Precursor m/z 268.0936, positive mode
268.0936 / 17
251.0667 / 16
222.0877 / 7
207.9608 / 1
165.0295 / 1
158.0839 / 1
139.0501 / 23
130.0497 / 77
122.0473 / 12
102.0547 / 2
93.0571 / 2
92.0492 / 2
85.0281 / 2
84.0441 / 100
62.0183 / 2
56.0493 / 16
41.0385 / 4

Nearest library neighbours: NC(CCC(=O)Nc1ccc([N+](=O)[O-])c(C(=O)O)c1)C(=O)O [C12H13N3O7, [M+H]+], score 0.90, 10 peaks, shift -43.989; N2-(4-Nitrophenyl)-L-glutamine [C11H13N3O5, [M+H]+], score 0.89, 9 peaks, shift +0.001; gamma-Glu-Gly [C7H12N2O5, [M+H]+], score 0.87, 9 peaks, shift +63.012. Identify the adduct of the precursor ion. [M+H]+. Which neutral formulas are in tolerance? C11H19ClFNOS (+1.2 ppm), C8H14FN3O6 (-1.3 ppm), C12H9N7O (-2.0 ppm), C11H13N3O5 (+3.0 ppm), C9H18FN3OS2 (-4.5 ppm); 13 CHNOPSFCl formulas within 5 ppm. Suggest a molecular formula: C11H13N3O5. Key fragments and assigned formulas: 139.0501 C6H7N2O2+, 130.0497 C5H8NO3+, 84.0441 C4H6NO+. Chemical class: Amino acids, peptides, and analogues. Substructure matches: carboxylic acid; amide; primary amine; nitro; benzene ring. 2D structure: NC(CCC(=O)Nc1ccc([N+](=O)[O-])cc1)C(=O)O. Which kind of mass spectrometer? Orbitrap ID-X. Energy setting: merged NCE 15/20/60.
